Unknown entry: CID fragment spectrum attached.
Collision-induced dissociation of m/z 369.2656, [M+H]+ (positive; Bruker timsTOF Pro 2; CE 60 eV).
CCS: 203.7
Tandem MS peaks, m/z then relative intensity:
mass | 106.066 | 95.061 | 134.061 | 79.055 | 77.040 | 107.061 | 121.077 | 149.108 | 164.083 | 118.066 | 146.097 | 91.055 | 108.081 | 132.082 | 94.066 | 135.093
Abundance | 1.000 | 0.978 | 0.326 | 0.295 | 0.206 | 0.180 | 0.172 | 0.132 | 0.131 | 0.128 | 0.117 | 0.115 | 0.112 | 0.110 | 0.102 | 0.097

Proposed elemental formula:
C22H32N4O
What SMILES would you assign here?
c1cc(NC(C)C(C)C)c(C)c(C(=O)N2CCC(c3cnn(C)c3)CC2)c1
Which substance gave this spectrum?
2-methyl-3-[4-(1-methyl-1H-pyrazol-4-yl)piperidine-1-carbonyl]-N-(3-methylbutan-2-yl)aniline
